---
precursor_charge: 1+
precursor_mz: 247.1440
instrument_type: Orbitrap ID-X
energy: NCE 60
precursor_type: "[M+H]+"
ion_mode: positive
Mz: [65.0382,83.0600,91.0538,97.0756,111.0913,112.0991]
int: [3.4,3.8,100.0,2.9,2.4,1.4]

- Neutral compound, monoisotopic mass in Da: 246.1368
- Annotated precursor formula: C14H19N2O2+
- Which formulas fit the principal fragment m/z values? 91.0538 C7H7+; 83.0600 C4H7N2+; 65.0382 C5H5+
- Determine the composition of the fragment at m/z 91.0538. C7H7+
- m/z 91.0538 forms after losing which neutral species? C7H12N2O2
- Signature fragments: 91.0538 = benzyl/tropylium
- Which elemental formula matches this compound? C14H18N2O2
- Unsaturation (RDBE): 7
- Groups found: secondary amine; carbamate; benzene ring; piperazine
- What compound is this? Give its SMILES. O=C(OCc1ccccc1)N1CCNC2(CC2)C1
